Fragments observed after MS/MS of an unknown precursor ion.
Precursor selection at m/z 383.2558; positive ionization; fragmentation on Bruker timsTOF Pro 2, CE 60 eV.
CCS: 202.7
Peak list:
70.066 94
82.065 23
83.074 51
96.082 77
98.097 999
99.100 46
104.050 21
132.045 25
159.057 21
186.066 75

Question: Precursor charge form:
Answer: [M+H]+
Question: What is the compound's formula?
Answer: C21H30N6O
Question: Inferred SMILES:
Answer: Cc1cc(-n2cncn2)ccc1C(=O)NC1CCN(C2CCN(C)CC2)CC1
